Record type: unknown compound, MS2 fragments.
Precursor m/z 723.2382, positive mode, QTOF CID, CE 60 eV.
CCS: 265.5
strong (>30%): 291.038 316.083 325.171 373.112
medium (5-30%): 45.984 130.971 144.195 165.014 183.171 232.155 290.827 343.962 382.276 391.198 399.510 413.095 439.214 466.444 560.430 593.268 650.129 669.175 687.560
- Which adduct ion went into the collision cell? [2M+Na]+
- Molecular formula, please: C15H19ClN6O2
- Give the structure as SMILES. Cn1nnnc1CNC(=O)c1cnc(OC2CCCCC2)c(Cl)c1
